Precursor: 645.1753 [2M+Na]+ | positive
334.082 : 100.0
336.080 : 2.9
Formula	C15H18ClNO4
Instrument	Bruker timsTOF Pro 2
Collision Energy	40 eV
Ccs	250.9
